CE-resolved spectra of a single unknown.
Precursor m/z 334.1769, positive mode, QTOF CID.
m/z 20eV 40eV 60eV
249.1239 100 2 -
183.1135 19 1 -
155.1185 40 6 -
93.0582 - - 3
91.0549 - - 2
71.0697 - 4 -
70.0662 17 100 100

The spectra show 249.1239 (C13H17N2O3+) as the strongest signal at low energy, with 70.0662 (C4H8N+) taking its place at high energy.
Adduct	[M+H]+
Fragments	249.1239 C13H17N2O3+; 183.1135 C9H15N2O2+; 155.1185 C8H15N2O+; 70.0662 C4H8N+
Formula	C17H23N3O4
Smiles	Cc1cc(NC(=O)C2CCCN2C(=O)NC(C)C)ccc1C(=O)O
